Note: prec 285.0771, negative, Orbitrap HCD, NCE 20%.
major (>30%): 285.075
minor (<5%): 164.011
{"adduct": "[M-H]-", "formula": "C16H14O5", "np_class": "Shikimates and Phenylpropanoids / Flavonoids / Flavanones", "name": "Isosakuranetin", "smiles": "O(C)c1ccc(C2CC(=O)c3c(O)cc(O)cc3O2)cc1", "reported_from": "Chromolaena odorata, Artemisia campestris, Populus tremuloides and 31 more"}
